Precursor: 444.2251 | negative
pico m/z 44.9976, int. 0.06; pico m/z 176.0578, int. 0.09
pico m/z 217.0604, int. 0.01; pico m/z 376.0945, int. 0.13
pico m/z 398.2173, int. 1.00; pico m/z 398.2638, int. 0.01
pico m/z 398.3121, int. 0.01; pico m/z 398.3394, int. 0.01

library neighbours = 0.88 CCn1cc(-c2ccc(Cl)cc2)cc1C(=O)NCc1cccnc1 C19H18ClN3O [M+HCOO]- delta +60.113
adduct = [M+HCOO]-
formula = C21H29N5O3
precursor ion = C22H30N5O5-
rdbe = 10
instrument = Orbitrap ID-X
collision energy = NCE 15
